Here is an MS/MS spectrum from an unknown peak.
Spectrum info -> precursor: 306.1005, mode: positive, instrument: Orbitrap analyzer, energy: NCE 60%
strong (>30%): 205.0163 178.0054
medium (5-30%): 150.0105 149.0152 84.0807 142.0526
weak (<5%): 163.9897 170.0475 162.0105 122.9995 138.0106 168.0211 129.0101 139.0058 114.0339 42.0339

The [M+H]+ assignment implies a neutral mass of 306.1005 - 1.0073 = 305.0932 Da.
Mass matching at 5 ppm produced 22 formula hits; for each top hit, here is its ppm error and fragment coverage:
C15H16ClN3O2 +0.4 ppm, 100%
C14H16N3O3P +1.0 ppm, 100%
C10H13F2N5O4 -1.1 ppm, 79%
C11H14F3N5S +3.4 ppm, 76%
Fragment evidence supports C15H16ClN3O2 and C14H16N3O3P equally; accepted formula C15H16ClN3O2 at +0.4 ppm with RDBE 9.
Explaining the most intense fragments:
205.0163 C10H6ClN2O+, loss of C5H11NO
162.0105 C9H5ClN+, loss of C6H12N2O2
142.0526 C9H6N2+, loss of C6H11ClNO2
84.0807 C5H10N+, loss of C10H7ClN2O2
Which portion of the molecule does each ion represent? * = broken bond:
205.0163 *C(=O)c1cn[nH]c1-c1ccccc1Cl
142.0526 *c1ccccc1-c1[nH]ncc1*
84.0807 *N1CC(*)(CC)C1
Conclusion: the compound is O=C(c1cn[nH]c1-c1ccccc1Cl)N1CC(O)(CC)C1, formula C15H16ClN3O2.
